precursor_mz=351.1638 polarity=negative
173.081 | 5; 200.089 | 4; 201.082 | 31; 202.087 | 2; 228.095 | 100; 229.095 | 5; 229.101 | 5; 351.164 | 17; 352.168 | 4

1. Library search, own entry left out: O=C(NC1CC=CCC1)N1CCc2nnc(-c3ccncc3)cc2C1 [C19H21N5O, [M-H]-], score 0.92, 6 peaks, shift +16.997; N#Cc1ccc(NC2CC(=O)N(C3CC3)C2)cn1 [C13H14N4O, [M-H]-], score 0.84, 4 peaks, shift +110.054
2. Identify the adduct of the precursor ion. [M-H]-
3. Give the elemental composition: C20H21FN4O
4. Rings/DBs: 12
5. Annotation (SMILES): O=C(NC1CC=CCC1)N1CCc2nnc(-c3cccc(F)c3)cc2C1
6. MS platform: Bruker timsTOF Pro 2
7. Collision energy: stepped 20/40/60 eV
8. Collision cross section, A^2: 193.4
